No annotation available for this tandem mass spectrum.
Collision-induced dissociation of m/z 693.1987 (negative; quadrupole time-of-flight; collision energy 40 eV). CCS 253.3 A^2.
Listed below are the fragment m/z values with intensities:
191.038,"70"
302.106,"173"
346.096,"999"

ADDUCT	[2M-H]-
FORMULA	C17H18ClN3O3
GROUPS	carboxylic acid; amide; benzene ring; piperidine; pyrazole; aryl chloride
SMILES	Cc1c(C(=O)N2CCCC(C(=O)O)C2)cnn1-c1cccc(Cl)c1
